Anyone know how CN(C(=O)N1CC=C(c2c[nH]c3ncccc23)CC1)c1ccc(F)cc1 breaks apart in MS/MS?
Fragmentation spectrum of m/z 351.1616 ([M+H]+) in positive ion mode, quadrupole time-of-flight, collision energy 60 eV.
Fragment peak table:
[119.0606] 36; [124.0560] 45; [127.0549] 11; [131.0612] 38; [143.0612] 10; [154.0657] 19; [155.0612] 24; [156.0690] 100; [169.0766] 27; [171.0923] 97; [181.0760] 9; [198.1039] 9
